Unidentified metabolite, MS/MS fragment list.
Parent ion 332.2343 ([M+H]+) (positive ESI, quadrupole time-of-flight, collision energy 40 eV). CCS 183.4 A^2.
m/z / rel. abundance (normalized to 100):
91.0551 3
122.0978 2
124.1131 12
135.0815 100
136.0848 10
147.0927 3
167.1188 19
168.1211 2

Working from [M+H]+: M = 332.2343 - 1.0073 = 331.2270 Da.
Mass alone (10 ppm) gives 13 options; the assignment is C19H29N3O2, error +3.2 ppm, RDBE 7.
Product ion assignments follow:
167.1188 C9H15N2O+, loss of C10H15NO
147.0927 C9H11N2+, loss of C10H19NO2
135.0815 C9H11O+, loss of C10H19N3O
124.1131 C8H14N+, loss of C11H16N2O2
The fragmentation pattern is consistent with COc1ccc(CN(C)C(=O)NC2CCN(C3CC3)CC2)cc1C, formula C19H29N3O2.
